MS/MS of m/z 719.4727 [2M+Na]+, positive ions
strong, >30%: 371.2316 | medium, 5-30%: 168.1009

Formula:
C20H32N2O3
Identify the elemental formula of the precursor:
C40H64N4NaO6+
What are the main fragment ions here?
371.2316 C20H32N2NaO3+; 168.1009 C9H14NO2+
Suggested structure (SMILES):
Cc1ccc(C(C)(C)CNC(=O)N2CCC(OCCO)CC2)c(C)c1
Name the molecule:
N-[2-(2,4-dimethylphenyl)-2-methylpropyl]-4-(2-hydroxyethoxy)piperidine-1-carboxamide
Which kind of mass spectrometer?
Bruker timsTOF Pro 2
Which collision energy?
60 eV
CCS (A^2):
267.9
